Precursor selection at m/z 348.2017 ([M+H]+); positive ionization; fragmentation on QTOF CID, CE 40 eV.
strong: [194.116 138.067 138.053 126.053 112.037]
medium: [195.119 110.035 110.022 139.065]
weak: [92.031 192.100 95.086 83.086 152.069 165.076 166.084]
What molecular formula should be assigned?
C15H24F3N5O
Inferred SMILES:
CCn1nc(C)c(C(=O)NC(C)C2CCN(CC(F)(F)F)CC2)n1
